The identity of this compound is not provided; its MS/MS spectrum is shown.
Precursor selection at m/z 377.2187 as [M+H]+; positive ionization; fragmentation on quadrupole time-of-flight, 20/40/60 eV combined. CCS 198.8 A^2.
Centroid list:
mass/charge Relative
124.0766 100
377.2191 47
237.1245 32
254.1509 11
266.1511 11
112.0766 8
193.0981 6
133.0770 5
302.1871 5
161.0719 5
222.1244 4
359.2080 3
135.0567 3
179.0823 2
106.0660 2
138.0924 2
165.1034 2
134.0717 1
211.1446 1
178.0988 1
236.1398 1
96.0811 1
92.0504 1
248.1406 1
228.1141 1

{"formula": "C19H28N4O4", "groups": "amide, methoxy, pyrazole", "smiles": "CCc1nc(C)c(CNC(=O)c2c3c(nn2CCOC)C(C)OC(C)C3)o1"}
